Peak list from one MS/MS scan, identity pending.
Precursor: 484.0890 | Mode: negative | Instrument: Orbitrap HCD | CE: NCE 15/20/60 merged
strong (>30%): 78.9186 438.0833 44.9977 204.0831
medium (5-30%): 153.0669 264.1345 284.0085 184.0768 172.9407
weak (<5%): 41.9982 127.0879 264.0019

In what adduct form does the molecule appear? [M+HCOO]-. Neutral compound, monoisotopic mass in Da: 439.0907. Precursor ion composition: C20H24BrFN3O5-. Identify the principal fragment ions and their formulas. 438.0833 C19H22BrFN3O3-, 264.1345 C13H18N3O3-, 204.0831 C12H11FNO-, 153.0669 C7H9N2O2-, 78.9186 Br-. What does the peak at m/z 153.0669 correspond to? C7H9N2O2-. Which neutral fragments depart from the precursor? CH2O2 (formic acid from the adduct) to 438.0833. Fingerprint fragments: 78.9186 = bromide; 41.9982 = cyanate. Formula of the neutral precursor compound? C19H23BrFN3O3. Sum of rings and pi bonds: 9. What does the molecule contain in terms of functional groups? amide, lactam, benzene ring, piperidine, aryl fluoride, aryl bromide. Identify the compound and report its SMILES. c1cc(C(=O)N2CCCCC2C(=O)NC2C(=O)NCCC2C)cc(F)c1Br.
